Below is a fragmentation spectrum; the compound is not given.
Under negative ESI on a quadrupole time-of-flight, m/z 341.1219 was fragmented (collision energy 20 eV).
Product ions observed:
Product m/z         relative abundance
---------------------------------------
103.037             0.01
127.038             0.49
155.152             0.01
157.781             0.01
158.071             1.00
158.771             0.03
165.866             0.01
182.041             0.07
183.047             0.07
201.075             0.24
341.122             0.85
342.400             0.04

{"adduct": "[M-H]-", "formula": "C18H16F2N4O", "smiles": "O=C(Cn1cnc(-c2ccccc2)n1)NCCc1cc(F)cc(F)c1", "name": "N-[2-(3,5-difluorophenyl)ethyl]-2-(3-phenyl-1H-1,2,4-triazol-1-yl)acetamide"}
